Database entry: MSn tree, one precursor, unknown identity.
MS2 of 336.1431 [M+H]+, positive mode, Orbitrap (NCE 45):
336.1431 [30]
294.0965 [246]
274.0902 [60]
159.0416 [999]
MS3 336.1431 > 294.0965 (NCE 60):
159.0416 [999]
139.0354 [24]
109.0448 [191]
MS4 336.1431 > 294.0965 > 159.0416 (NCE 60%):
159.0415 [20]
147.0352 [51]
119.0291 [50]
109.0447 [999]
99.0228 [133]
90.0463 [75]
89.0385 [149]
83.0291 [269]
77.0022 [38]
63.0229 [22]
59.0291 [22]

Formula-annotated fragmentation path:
C16H17F3N5+ -(C3H6)-> C13H11F3N5+ -(C5H5N5)-> C8H6F3+
formula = C16H16F3N5
class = Purines and purine derivatives
smiles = CC(C)n1cnc2c(NCc3cccc(C(F)(F)F)c3)ncnc21
name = Longdaysin
